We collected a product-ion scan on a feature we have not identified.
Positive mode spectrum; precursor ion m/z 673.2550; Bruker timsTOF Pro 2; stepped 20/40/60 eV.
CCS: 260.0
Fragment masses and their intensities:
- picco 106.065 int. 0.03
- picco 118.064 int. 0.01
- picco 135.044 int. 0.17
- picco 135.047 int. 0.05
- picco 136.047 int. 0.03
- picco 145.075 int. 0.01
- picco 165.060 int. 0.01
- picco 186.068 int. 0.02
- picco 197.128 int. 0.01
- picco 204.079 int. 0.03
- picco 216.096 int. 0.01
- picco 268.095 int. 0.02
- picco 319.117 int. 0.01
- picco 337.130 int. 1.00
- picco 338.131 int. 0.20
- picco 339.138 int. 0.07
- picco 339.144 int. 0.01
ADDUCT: [2M+H]+
NEUTRAL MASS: 336.1222
PRECURSOR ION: C36H33N8O6+
FRAGMENTS: 337.130 C18H17N4O3+; 135.044 C8H7O2+
DIAGNOSTIC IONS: 135.044 = methylenedioxybenzyl or methoxybenzoyl
FORMULA: C18H16N4O3
RDBE: 13
GROUPS: amide, benzene ring
SMILES: O=C(Cn1cncn1)N(Cc1ccc2c(c1)OCO2)c1ccccc1
NAME: N-[(1,3-dioxaindan-5-yl)methyl]-N-phenyl-2-(1H-1,2,4-triazol-1-yl)acetamide
